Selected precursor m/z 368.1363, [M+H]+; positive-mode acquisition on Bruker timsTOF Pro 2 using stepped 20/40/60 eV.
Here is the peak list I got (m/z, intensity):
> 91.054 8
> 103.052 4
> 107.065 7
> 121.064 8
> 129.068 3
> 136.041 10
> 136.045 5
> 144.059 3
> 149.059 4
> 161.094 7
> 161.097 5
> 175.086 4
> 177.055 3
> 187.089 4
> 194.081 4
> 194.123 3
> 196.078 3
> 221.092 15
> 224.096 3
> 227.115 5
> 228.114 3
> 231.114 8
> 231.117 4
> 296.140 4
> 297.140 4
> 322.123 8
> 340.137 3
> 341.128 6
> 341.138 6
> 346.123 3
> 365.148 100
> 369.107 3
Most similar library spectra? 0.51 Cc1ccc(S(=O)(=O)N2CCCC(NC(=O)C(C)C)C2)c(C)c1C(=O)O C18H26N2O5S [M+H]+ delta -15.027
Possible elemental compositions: C18H17N5O4 (+2.6 ppm), C12H25ClF3N3O2S (-4.9 ppm), C8H18ClF4N9O (+8.5 ppm); 89 CHNOPSFCl formulas within 10 ppm
Which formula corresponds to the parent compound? C18H17N5O4
Assign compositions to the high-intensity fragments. 187.089 C11H11N2O+, 161.097 C11H13O+, 144.059 C10H8O+, 136.041 C7H6NO2+, 91.054 C7H7+
Compound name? N-methyl-N-[(3-nitrophenyl)methyl]-3-(4-oxo-3,4-dihydro-1,2,3-benzotriazin-3-yl)propanamide
SMILES: CN(Cc1cccc([N+](=O)[O-])c1)C(=O)CCn1nnc2ccccc2c1=O
